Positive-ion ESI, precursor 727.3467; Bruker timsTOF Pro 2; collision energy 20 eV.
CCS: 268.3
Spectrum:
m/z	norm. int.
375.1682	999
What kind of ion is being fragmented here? [2M+Na]+. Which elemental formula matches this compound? C21H24N2O3.
